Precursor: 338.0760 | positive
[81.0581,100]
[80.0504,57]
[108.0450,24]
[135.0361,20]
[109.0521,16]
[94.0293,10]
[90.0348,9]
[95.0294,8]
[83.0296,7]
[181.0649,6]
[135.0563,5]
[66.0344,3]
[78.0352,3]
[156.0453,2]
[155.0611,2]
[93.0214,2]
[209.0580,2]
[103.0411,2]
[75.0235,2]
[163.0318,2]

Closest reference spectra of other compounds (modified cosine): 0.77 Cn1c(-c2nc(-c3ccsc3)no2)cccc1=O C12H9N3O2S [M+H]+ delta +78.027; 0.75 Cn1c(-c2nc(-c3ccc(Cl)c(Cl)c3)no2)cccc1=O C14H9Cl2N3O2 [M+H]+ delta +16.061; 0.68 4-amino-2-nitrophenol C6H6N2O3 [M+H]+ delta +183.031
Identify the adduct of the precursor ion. [M+H]+
Formulas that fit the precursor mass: C10H8FN9O4 (+1.2 ppm), C15H10F3N3O3 (+3.8 ppm), C12H15Cl2F2N5 (+4.3 ppm), C8H20ClN3O7S (-6.9 ppm); 96 CHNOPSFCl formulas within 10 ppm
Neutral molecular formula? C15H10F3N3O3
Inferred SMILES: Cn1c(-c2nc(-c3ccccc3OC(F)(F)F)no2)cccc1=O
MS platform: Bruker timsTOF Pro 2
CE: 60 eV
